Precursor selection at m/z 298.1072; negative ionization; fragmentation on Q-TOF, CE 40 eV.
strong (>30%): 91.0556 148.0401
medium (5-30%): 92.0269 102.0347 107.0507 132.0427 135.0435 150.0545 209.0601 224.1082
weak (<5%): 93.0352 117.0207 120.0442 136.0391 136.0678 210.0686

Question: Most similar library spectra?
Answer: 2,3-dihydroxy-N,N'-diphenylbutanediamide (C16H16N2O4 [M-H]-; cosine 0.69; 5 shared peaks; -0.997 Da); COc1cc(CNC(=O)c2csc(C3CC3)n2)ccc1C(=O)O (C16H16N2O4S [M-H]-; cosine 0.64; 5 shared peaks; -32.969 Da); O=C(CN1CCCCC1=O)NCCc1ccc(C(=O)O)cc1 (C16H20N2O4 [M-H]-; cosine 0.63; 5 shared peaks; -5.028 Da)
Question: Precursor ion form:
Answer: [M-H]-
Question: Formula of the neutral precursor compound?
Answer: C17H17NO4
Question: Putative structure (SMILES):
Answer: OC(=O)c1cccc(CCNC(=O)c2ccc(OC)cc2)c1
